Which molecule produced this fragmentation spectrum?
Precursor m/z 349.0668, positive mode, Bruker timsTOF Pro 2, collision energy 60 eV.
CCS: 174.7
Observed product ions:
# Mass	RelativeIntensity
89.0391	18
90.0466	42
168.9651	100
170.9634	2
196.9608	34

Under [M+H]+, neutral M equals 349.0668 - 1.0073 = 348.0595 Da.
Elemental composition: C15H17BrN4O, +2.7 ppm, RDBE 9.
So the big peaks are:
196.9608 C8H6BrO+, loss of C7H12N4
168.9651 C7H6Br+, loss of C8H12N4O
90.0466 C7H6+, loss of C8H12BrN4O
89.0391 C7H5+, loss of C8H13BrN4O
Structural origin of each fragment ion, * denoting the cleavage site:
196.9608 *C(=O)c1cc(C)cc(Br)c1
168.9651 *c1cc(C)cc(Br)c1
90.0466 *c1cc(*)cc(C)c1
89.0391 *c1cc(*)cc(C)c1
Thus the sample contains 1-(3-bromo-5-methylbenzoyl)-4-(1H-1,2,3-triazol-1-yl)piperidine (C15H17BrN4O), drawn as Cc1cc(Br)cc(C(=O)N2CCC(n3ccnn3)CC2)c1.
Isomeric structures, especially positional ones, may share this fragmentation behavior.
